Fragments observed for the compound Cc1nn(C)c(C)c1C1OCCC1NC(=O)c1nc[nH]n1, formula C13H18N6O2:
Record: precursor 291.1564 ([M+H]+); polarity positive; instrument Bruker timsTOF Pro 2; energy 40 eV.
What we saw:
idx | M/Z | INTENSITY
1 | 96.020 | 1.00
2 | 163.062 | 0.66
3 | 111.092 | 0.59
4 | 123.092 | 0.37
5 | 181.072 | 0.27
6 | 222.124 | 0.27
7 | 135.067 | 0.26
8 | 204.113 | 0.23
